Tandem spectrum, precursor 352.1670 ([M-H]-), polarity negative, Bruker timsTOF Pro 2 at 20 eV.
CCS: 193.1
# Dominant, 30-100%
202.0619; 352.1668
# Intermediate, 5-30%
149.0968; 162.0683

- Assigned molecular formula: C20H23N3O3
- What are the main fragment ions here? 202.0619 C10H8N3O2-, 162.0683 C8H8N3O-, 149.0968 C10H13O-
- Predicted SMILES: C1C(=O)Nc2c(C)ccnc2N1C(=O)COc1ccccc1C(C)(C)C
